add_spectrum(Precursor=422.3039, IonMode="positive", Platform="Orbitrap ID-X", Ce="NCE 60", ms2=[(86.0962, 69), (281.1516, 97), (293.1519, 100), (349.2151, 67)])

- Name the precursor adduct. [M+H]+
- Enter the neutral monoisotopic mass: 421.2954
- Which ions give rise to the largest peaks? 293.1519 C16H17N6+, 281.1516 C15H17N6+, 86.0962 C5H12N+
- To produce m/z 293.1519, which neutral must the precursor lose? C8H19N
- Empirical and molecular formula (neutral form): C24H35N7
- Which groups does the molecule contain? tertiary amine, aniline nitrogen, benzene ring, pyridine, pyrimidine
- In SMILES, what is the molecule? CCN(CC)CCCC(C)Nc1nc(C)cc(Nc2ccc3nc(C)cc(N)c3c2)n1
